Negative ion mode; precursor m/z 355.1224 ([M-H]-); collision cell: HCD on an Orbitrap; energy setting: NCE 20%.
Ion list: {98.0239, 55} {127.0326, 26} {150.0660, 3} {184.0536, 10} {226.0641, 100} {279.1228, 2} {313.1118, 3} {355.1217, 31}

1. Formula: C18H20N4O2S
2. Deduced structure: Cc1sc(NC(=O)C(Cc2c[nH]c3ccccc23)NC(C)=O)nc1C
